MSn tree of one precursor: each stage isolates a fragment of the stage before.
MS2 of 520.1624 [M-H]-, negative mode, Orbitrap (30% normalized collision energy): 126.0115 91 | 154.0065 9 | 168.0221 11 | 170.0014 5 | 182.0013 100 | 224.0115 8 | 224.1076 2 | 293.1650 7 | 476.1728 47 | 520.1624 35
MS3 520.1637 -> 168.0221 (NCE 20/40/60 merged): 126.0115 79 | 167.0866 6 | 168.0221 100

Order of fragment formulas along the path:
C28H27ClN3O5- -(C20H20N2O4)-> C8H7ClNO-
1. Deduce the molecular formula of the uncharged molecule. C28H28ClN3O5
2. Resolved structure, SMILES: O=C(COCC(=O)N1CCN(C(c2ccccc2)c2ccccc2)CC1)Nc1ccc(Cl)cc1C(=O)O
